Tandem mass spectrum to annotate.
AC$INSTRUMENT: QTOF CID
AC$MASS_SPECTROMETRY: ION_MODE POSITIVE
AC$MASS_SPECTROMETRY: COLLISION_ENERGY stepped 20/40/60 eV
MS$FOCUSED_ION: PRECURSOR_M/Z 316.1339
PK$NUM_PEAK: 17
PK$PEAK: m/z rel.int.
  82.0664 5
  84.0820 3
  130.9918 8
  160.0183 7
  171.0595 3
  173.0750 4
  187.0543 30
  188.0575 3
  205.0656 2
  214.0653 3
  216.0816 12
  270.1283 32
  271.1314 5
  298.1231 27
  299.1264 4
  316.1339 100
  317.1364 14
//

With [M+H]+ as the ion type, we get M = 316.1339 - 1.0073 = 315.1266.
Accurate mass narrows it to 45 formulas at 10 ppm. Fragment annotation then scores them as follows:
C11H15F2N7O2 +3.5 ppm, 70%
C13H21N3O4S +4.3 ppm, 78%
C11H23FNO6P +6.1 ppm, 62%
m/z 130.9918 fits C3H3N2O2S+ from C13H21N3O4S but has no sub-formula in C11H15F2N7O2.
C13H21N3O4S is favoured by the fragmentation data (+4.3 ppm; RDBE 5).
My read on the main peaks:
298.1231 C13H20N3O3S+, loss of water (H2O)
270.1283 C12H20N3O2S+, loss of formic acid (or H2O + CO) (CH2O2)
216.0816 C8H14N3O2S+, loss of C5H8O2
187.0543 C7H11N2O2S+, loss of C6H11NO2
130.9918 C3H3N2O2S+, loss of C10H19NO2
84.0820 C5H10N+, loss of C8H12N2O4S; tetrahydropyridinium (piperidine type)
82.0664 C5H8N+, loss of C8H14N2O4S
Product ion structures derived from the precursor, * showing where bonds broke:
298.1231 *C(=O)C1CCN(S(=O)(=O)c2cn(CC(C)C)cn2)CC1
270.1283 *C1CCN(S(=O)(=O)c2cn(CC(C)C)cn2)CC1
187.0543 *S(=O)(=O)c1cn(CC(C)C)cn1
130.9918 *n1cnc(S(*)(=O)=O)c1
Conclusion: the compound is CC(C)Cn1cnc(S(=O)(=O)N2CCC(C(=O)O)CC2)c1, formula C13H21N3O4S.
